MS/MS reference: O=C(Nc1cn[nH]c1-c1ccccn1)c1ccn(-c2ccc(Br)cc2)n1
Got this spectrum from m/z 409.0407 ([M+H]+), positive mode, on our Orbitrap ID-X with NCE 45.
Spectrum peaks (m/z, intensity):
MAJOR (>30%): [266.9764]
MODERATE (5-30%): [116.0493	142.0524 [C9H6N2+]	248.9659 [C10H6BrN2O+]	391.0298 [C18H12BrN6+]]
MINOR (<5%): [134.0599	181.9599	182.0714	187.0614 [C9H7N4O+]	210.0776	283.0981	284.1055]
